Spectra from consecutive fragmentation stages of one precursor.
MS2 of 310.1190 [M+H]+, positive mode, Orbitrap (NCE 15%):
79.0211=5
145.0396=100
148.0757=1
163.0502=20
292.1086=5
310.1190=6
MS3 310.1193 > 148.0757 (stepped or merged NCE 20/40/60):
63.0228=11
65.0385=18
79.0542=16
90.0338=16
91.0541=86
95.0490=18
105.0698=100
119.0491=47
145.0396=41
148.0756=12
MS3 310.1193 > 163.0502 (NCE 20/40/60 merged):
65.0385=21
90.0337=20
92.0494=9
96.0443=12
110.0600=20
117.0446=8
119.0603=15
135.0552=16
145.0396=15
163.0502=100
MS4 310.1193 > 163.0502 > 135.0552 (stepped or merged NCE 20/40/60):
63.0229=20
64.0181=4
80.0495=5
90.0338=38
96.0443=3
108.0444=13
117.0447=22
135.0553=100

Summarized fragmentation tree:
C17H16N3O3+ -(C8H6N2O2)-> C9H10NO+
Question: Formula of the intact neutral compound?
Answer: C17H15N3O3
Question: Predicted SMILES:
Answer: c1ccn2ncc(C(=O)NCC(C(=O)O)c3ccccc3)c2c1
